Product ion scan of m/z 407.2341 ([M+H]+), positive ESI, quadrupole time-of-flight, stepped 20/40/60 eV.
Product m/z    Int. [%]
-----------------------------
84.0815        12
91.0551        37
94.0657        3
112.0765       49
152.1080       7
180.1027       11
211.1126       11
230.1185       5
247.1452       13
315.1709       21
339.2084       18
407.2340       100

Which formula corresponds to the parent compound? C25H30N2O3
Elucidated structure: O=C(NCCc1ccc(OCc2ccccc2)cc1)C1CCN(C(=O)C2CC2)CC1
